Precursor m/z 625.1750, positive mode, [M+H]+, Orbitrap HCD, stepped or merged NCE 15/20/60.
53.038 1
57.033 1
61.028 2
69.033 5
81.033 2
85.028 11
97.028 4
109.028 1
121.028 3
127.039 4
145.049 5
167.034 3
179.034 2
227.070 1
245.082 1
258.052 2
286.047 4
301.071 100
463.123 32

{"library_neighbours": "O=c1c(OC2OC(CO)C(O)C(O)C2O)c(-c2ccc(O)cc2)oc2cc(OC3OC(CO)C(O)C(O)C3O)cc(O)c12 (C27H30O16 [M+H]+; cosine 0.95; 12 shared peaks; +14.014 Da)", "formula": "C28H32O16", "precursor_ion": "C28H33O16+", "rdbe": "13", "class": "Flavonoids / Flavonoid glycosides", "np_class": "Shikimates and Phenylpropanoids / Flavonoids / Flavonols", "smiles": "OC1C(CO)OC(Oc2ccc(-c3oc4cc(OC)cc(O)c4c(=O)c3OC3OC(CO)C(O)C(O)C3O)cc2)C(O)C1O", "name": "Complanatuside"}
